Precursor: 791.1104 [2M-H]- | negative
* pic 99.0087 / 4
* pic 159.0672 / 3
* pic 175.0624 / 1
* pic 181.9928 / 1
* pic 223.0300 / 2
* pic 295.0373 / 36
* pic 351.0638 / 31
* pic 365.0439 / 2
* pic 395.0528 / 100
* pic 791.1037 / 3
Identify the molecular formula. C17H14F2N2O5S. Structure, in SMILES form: O=C(O)C1CC(=O)N(c2ccc(S(=O)(=O)Nc3ccc(F)cc3F)cc2)C1. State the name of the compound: 1-{4-[(2,4-difluorophenyl)sulfamoyl]phenyl}-5-oxopyrrolidine-3-carboxylic acid. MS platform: Bruker timsTOF Pro 2. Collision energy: 20/40/60 eV combined. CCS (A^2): 250.3.
